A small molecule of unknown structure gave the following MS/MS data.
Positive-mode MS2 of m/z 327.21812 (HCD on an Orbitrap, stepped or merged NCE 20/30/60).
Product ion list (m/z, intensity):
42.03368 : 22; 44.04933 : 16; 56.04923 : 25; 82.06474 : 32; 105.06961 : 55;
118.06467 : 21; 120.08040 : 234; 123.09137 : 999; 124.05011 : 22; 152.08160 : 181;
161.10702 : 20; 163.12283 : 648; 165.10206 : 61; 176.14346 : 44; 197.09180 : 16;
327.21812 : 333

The [M+H]+ assignment implies a neutral mass of 327.21812 - 1.0073 = 326.2108 Da.
Searched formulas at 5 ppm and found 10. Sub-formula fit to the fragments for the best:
C19H26N4O +0.6 ppm, 99%
C16H27FN4O2 -2.9 ppm, 99%
C17H31N2O2P -4.5 ppm, 91%
Parsimony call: C19H26N4O (+0.6 ppm, RDBE 9) beats C16H27FN4O2, which covers the fragments equally but needs more heteroatom kinds.
Breaking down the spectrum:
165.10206 C9H13N2O+, loss of C10H14N2
163.12283 C10H15N2+, loss of C9H12N2O
123.09137 C7H11N2+, loss of C12H16N2O
120.08040 C8H10N+, loss of C11H17N3O
105.06961 C8H9+, loss of C11H18N4O
82.06474 C5H8N+, loss of C14H19N3O
For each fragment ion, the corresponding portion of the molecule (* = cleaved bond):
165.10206 *C(=O)CC(C)c1c(C)n[nH]c1C
163.12283 *N1CCN(c2ccccc2)CC1
123.09137 *C(C)c1c(C)n[nH]c1C
The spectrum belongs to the C19H26N4O compound Cc1n[nH]c(C)c1C(C)CC(=O)N1CCN(c2ccccc2)CC1.
